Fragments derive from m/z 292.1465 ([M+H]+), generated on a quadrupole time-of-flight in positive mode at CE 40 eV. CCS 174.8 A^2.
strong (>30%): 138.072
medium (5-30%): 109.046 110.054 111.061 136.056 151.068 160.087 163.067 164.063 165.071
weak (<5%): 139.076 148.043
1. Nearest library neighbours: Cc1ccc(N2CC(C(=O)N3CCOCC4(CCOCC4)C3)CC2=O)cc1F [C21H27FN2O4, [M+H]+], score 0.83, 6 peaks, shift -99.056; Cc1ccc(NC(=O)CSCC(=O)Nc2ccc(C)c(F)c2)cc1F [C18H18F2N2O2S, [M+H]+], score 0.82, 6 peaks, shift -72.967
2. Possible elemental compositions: C15H18FN3O2 (+3.2 ppm), C9H20F3N3O4 (-4.7 ppm), C10H19ClFN7 (+6.1 ppm), C10H21N5O3S (+9.3 ppm); 19 CHNOPSFCl formulas within 10 ppm
3. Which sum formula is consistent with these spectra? C15H18FN3O2
4. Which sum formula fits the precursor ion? C15H19FN3O2+
5. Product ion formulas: 164.063 C8H7FN3+, 160.087 C9H10N3+, 138.072 C8H9FN+, 136.056 C8H7FN+, 111.061 C7H8F+, 110.054 C7H7F+, 109.046 C7H6F+
6. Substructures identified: aniline nitrogen; benzene ring; aryl fluoride
7. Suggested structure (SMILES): Cc1cc(F)cc(NCc2noc(C3CCOCC3)n2)c1
